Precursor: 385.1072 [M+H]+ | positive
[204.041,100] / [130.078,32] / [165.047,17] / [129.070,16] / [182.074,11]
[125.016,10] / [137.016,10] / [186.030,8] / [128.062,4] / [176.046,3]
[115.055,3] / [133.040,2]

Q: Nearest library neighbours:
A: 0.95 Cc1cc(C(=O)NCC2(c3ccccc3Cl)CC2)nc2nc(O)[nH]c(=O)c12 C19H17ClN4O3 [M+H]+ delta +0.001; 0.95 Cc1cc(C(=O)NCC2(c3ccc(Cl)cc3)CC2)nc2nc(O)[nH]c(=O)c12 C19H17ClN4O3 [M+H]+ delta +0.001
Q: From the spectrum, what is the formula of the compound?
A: C19H17ClN4O3
Q: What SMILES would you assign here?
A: Cc1cc(C(=O)NCC2(c3cccc(Cl)c3)CC2)nc2nc(O)[nH]c(=O)c12
Q: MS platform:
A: Bruker timsTOF Pro 2
Q: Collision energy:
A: 40 eV
Q: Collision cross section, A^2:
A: 186.0
